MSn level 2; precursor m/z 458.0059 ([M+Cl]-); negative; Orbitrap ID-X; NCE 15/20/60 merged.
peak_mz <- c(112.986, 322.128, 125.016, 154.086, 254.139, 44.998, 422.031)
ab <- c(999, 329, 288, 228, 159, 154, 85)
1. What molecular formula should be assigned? C19H18ClNO4S2
2. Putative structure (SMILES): O=C(NCCc1cccs1)c1ccc(CS(=O)(=O)Cc2ccccc2Cl)o1
